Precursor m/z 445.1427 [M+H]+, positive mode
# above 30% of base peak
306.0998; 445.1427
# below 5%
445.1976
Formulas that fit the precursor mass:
C17H23Cl2FN8O (-0.4 ppm), C22H22ClFN4O3 (-2.3 ppm), C11H26F2N4O10S (+3.7 ppm), C28H19F3O2 (+3.8 ppm); 143 CHNOPSFCl formulas within 5 ppm
What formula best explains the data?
C22H22ClFN4O3
Assign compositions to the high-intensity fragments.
306.0998 C15H17ClN3O2+
Write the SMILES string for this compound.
O=C(CN1CCC2(CC1)NC(=O)N(Cc1ccc(Cl)cc1)C2=O)Nc1ccccc1F
Which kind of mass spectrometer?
Orbitrap ID-X
CE:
NCE 20
